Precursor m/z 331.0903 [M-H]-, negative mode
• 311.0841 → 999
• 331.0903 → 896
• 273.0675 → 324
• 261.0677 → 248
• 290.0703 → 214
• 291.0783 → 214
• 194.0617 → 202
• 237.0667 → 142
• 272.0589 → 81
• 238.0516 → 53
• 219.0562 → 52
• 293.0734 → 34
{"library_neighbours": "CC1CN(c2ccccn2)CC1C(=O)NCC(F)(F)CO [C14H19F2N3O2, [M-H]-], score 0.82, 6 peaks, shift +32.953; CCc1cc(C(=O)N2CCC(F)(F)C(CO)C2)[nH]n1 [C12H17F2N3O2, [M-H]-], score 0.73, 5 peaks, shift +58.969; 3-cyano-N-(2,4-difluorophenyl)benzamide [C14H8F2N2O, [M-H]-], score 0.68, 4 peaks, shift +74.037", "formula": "C17H14F2N2O3", "precursor_ion": "C17H13F2N2O3-", "fragments": "311.0841 C17H12FN2O3-; 291.0783 C17H11N2O3-; 273.0675 C17H9N2O2-", "neutral_losses": "FH (hydrogen fluoride) to 311.0841", "groups": "amide; alcohol; benzene ring", "smiles": "o1nc2ccc(C(=O)NCC(F)(F)CO)cc2c1-c1ccccc1", "instrument": "Bruker timsTOF Pro 2", "collision_energy": "20 eV", "ccs": "177.9"}
